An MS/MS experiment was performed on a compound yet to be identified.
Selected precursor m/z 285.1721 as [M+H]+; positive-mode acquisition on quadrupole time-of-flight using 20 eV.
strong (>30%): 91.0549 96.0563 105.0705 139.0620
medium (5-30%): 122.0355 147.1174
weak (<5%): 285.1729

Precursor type [M+H]+; M(neutral) = 285.1721 - 1.0073 = 284.1648 Da.
Exam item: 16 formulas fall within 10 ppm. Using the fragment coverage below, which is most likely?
C13H21FN4O2 -0.1 ppm, 100%
C16H20N4O +3.9 ppm, 100%
C16H28S2 +5.6 ppm, 72%
C13H24N4OS -7.9 ppm, 100%
Rather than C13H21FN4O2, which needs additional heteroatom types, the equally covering C16H20N4O is selected (+3.9 ppm, RDBE 9).
Fragment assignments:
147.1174 C11H15+, loss of C5H6N4O
139.0620 C5H7N4O+, loss of C11H14
122.0355 C5H4N3O+, loss of C11H17N
105.0705 C8H9+, loss of C8H12N4O
96.0563 C4H6N3+, loss of C12H15NO
91.0549 C7H7+, loss of C9H14N4O; benzyl/tropylium
Substructures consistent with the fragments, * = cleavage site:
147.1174 *C(CC(C)C)c1ccccc1
139.0620 *NC(=O)Nc1cccnn1
122.0355 *C(=O)Nc1cccnn1
105.0705 *CC(*)c1ccccc1
The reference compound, n1ncccc1NC(=O)NC(CC(C)C)c1ccccc1, has the formula C16H20N4O.
